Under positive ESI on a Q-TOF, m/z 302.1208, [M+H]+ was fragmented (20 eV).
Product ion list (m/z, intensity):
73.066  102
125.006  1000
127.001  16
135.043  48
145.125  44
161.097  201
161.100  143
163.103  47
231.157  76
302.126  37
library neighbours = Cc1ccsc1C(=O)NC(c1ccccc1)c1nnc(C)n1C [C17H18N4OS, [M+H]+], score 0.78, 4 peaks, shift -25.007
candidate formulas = C17H19NO2S (-0.4 ppm), C10H19N7S2 (-2.7 ppm), C12H14F3N5O (-5.1 ppm); 37 CHNOPSFCl formulas within 10 ppm
formula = C17H19NO2S
precursor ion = C17H20NO2S+
smiles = COc1ccc(C(NC(=O)c2ccc(C)s2)C2CC2)cc1
